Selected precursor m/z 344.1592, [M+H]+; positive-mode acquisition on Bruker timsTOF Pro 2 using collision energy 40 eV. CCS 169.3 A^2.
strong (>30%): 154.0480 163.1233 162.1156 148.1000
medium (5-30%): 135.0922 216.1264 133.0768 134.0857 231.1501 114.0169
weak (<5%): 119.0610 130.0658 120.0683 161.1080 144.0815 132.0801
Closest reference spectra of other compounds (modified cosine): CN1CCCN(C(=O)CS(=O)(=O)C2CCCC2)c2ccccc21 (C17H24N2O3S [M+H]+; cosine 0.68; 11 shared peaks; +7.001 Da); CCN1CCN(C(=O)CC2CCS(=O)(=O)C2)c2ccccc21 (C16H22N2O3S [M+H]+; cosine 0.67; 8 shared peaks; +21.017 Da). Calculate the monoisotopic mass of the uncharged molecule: 343.1508. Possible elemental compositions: C12H26ClN3O6 (+2.7 ppm), C16H23F2N3OS (-3.1 ppm), C16H20F3N3O2 (+3.4 ppm), C15H31Cl2NOS (+4.6 ppm); 50 CHNOPSFCl formulas within 10 ppm. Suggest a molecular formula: C16H20F3N3O2. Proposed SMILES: CN1CCCN(C(=O)C(C)(C)NC(=O)C(F)(F)F)c2ccccc21.
